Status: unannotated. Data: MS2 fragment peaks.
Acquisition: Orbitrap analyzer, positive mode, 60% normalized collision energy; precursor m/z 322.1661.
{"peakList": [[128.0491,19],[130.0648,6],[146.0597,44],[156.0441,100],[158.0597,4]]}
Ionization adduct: [M+H]+
So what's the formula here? C18H19N5O
Best-matching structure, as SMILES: Cc1nc(C2CCN(C(=O)c3ccc4ncccc4c3)CC2)n[nH]1
Q: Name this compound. 6-[4-(5-METHYL-4H-1,2,4-TRIAZOL-3-YL)PIPERIDINE-1-CARBONYL]QUINOLINE
